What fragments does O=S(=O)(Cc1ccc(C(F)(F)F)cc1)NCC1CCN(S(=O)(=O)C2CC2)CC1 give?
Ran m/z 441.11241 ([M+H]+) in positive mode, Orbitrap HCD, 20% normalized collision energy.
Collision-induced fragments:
ms2 <- data.frame(mass = c(138.12787, 159.04141, 200.07332, 202.08955, 217.10091, 357.14600, 377.15149, 441.11356),
  rel_int = c(4, 37, 5, 100, 7, 6, 28, 20),
  ann = c(NA, "C8H6F3+", NA, "C9H16NO2S+", NA, NA, NA, "C17H24F3N2O4S2+"))
